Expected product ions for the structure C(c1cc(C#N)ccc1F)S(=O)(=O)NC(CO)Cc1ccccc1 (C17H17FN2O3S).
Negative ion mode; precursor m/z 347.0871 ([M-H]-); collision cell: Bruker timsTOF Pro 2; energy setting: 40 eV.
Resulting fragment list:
102.036  9 / 117.046  100 / 118.066  11 (C8H8N-) / 141.046  24 / 145.041  65 / 157.040  4 / 193.008  9
